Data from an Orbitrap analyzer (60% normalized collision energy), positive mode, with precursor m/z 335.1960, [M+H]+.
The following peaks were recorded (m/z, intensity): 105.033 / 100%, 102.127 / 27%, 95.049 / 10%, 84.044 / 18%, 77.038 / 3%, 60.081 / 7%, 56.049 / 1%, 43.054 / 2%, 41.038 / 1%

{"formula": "C18H26N2O4", "groups": "carboxylic acid; amide; benzene ring", "smiles": "CCCN(CCC)C(=O)C(CCC(=O)O)NC(=O)c1ccccc1", "name": "proglumide"}
